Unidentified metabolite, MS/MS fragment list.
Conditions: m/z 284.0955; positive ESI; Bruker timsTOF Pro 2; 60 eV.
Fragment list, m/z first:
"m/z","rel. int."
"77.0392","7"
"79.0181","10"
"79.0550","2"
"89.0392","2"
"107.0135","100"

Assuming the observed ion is [M+H]+, M is 284.0955 - 1.0073 = 283.0882 Da.
Exam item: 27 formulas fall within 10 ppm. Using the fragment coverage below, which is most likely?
C11H11F2N5O2 +0.5 ppm, 100%
C13H17NO4S +1.4 ppm, 100%
C6H12ClF2N9 +3.5 ppm, 100%
Product-ion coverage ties C13H17NO4S with C11H11F2N5O2; formula assigned as C13H17NO4S (+1.4 ppm, RDBE 6).
Annotated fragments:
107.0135 C6H3O2+, loss of C7H15NO2S
79.0181 C5H3O+, loss of C8H15NO3S
77.0392 C6H5+, loss of C7H13NO4S; phenyl
It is N-cyclobutyl-N-methyl-2,3-dihydro-1,4-benzodioxine-5-sulfonamide, C13H17NO4S; SMILES string CN(C1CCC1)S(=O)(=O)c1cccc2c1OCCO2.
